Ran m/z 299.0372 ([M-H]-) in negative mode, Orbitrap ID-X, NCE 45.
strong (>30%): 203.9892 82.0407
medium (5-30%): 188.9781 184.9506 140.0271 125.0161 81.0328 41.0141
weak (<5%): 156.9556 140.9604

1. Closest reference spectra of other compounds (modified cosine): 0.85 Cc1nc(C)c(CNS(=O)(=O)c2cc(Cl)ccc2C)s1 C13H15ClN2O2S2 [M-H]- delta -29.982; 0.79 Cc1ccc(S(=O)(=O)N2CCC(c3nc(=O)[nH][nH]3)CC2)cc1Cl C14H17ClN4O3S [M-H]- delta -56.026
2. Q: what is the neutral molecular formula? C11H13ClN4O2S
3. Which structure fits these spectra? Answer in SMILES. Cc1ccc(Cl)cc1S(=O)(=O)NCCc1ncn[nH]1
